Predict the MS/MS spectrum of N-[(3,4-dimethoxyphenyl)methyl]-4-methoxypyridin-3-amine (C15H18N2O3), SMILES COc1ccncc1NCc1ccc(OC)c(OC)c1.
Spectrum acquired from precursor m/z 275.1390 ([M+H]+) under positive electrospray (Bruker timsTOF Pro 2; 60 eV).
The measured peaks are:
# mz	rel_int	assignment
77.0389	19	C6H5+
78.0462	9	C6H6+
79.0419	15	C5H5N+
79.0546	16	C6H7+
89.0389	9	C7H5+
90.0466	18	C7H6+
91.0543	15	C7H7+
93.0451	3	C5H5N2+
95.0607	11	C5H7N2+
105.0339	19	C7H5O+
106.0414	16	C7H6O+
107.0495	100	C7H7O+
110.0483	3	C5H6N2O+
118.0417	5	C8H6O+
119.0499	2	C8H7O+
123.0556	11	C6H7N2O+
135.0446	23	C8H7O2+
151.0760	26	C9H11O2+
CCS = 168.9
